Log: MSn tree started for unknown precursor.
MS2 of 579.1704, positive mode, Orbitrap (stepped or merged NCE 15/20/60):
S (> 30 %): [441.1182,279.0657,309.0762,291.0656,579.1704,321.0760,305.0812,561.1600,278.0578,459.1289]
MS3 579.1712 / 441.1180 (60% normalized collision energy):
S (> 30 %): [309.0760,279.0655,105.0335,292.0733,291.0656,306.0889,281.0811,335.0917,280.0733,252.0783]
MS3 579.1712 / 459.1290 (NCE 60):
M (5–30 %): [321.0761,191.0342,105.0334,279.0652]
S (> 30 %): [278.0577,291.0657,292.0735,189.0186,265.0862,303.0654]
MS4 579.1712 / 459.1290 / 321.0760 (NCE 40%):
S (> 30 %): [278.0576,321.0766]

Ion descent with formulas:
C27H31O14+, minus C4H10O5 gives C23H21O9+
C27H31O14+, minus C4H8O4 gives C23H23O10+, minus C4H10O5 gives C19H13O5+
Question: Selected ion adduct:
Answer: [M+H]+
Question: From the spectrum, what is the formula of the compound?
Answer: C27H30O14
Question: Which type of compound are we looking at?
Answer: Flavonoids / Flavonoid glycosides
Question: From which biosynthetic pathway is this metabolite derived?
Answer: Shikimates and Phenylpropanoids / Flavonoids
Question: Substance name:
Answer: chrisin-6,8-C-glycoside
Question: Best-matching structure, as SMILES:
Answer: O=c1cc(-c2ccccc2)oc2c(C3OC(CO)C(O)C(O)C3O)c(O)c(C3OC(CO)C(O)C(O)C3O)c(O)c12
Question: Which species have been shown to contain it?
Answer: Passiflora quadrangularis, Lychnophora ericoides
